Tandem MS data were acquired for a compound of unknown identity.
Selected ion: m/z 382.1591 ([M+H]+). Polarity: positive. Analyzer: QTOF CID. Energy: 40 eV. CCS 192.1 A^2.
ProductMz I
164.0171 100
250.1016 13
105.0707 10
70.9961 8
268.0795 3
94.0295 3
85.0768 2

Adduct [M+H]+ -> M = 382.1591 - 1.0073 = 381.1518 Da
Elemental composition C21H23N3O2S (+1.9 ppm, RDBE 12), picked from 92 formulas within 10 ppm.
Here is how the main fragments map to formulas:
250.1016 C12H16N3OS+, loss of C9H8O
164.0171 C8H6NOS+, loss of C13H18N2O
105.0707 C8H9+, loss of C13H15N3O2S
94.0295 C5H4NO+, loss of C16H20N2OS
Matched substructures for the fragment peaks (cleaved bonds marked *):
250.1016 *N1CCN(Cc2csc(-c3ccoc3)n2)CC1
164.0171 *Cc1csc(-c2ccoc2)n1
105.0707 *Cc1ccccc1C
Candidate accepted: c1cc(-c2nc(CN3CCN(C(=O)Cc4ccccc4C)CC3)cs2)co1, C21H23N3O2S.
